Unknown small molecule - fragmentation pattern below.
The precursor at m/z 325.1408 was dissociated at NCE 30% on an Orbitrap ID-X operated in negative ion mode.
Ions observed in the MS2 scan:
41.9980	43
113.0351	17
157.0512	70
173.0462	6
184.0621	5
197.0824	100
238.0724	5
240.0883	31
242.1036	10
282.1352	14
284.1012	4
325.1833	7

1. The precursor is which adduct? [M-H]-
2. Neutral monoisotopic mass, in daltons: 326.1491
3. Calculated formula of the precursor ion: C16H17N6O2-
4. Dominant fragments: 242.1036 C12H12N5O-, 240.0883 C12H10N5O-, 238.0724 C12H8N5O-, 197.0824 C11H9N4-, 184.0621 C9H6N5-, 173.0462 C8H5N4O-, 157.0512 C8H5N4-, 41.9980 CNO-
5. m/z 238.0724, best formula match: C12H8N5O-
6. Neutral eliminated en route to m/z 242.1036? C4H5NO
7. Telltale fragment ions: 41.9980 = cyanate
8. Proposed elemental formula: C16H18N6O2
9. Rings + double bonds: 11
10. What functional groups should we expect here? amide, pyridine
11. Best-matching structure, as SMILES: CC(C)NC(=O)Cc1nnc2cc(-c3nc(C4CC4)no3)ccn12
12. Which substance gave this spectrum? 2-[7-(3-CYCLOPROPYL-1,2,4-OXADIAZOL-5-YL)-[1,2,4]TRIAZOLO[4,3-A]PYRIDIN-3-YL]-N-(PROPAN-2-YL)ACETAMIDE
